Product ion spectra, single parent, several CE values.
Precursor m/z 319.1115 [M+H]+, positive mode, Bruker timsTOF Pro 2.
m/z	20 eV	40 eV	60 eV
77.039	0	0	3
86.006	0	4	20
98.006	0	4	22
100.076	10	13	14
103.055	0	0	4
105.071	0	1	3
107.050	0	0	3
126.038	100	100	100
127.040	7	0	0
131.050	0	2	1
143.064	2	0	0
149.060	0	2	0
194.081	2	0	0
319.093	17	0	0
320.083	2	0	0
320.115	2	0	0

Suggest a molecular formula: C16H18N2O3S. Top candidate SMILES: CC(C)(NC(=O)CCc1ccc(C(=O)O)cc1)c1nccs1.
